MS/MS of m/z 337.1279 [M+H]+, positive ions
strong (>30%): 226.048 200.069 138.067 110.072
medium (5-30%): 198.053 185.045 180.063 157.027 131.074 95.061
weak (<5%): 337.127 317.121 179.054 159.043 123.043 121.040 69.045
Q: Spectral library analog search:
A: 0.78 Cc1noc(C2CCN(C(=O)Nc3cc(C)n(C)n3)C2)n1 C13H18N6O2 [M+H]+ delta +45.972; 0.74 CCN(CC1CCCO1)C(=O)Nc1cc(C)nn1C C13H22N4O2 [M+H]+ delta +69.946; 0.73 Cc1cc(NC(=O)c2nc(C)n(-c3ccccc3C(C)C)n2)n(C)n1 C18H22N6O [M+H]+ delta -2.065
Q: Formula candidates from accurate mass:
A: C15H22F2O4S (-0.2 ppm), C17H20O7 (-0.8 ppm), C16H15F3N4O (+2.5 ppm), C16H23F3S2 (+3.9 ppm); 68 CHNOPSFCl formulas within 10 ppm
Q: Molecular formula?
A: C16H15F3N4O
Q: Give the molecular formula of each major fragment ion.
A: 317.121 C16H15F2N4O+; 226.048 C11H7F3NO+; 200.069 C10H9F3N+; 198.053 C10H7F3N+; 138.067 C6H8N3O+; 121.040 C6H5N2O+; 110.072 C5H8N3+; 95.061 C5H7N2+
Q: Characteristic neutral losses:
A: FH (hydrogen fluoride) to 317.121
Q: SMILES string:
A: Cc1n[nH]c(C)c1NC(=O)c1cc2cc(C(F)(F)F)ccc2n1C
Q: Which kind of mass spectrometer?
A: Bruker timsTOF Pro 2
Q: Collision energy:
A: 40 eV
Q: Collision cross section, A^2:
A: 188.5
